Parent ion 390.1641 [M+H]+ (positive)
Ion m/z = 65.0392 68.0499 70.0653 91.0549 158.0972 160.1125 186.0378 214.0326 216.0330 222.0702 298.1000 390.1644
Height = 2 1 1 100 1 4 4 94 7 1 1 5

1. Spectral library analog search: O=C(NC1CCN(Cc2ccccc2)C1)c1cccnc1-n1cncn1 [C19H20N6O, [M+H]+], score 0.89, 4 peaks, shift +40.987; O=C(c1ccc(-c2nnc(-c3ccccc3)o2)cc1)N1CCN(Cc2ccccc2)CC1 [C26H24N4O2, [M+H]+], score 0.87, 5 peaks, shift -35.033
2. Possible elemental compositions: C23H23N3OS (+1.6 ppm), C17H26Cl2FN5 (+4.9 ppm), C23H20FN3O2 (+7.4 ppm); 103 CHNOPSFCl formulas within 10 ppm
3. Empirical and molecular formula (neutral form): C23H23N3OS
4. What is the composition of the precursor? C23H24N3OS+
5. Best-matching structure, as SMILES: O=C(NC1CCN(Cc2ccccc2)C1)c1cccnc1Sc1ccccc1
6. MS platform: Bruker timsTOF Pro 2
7. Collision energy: 40 eV
8. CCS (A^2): 195.7
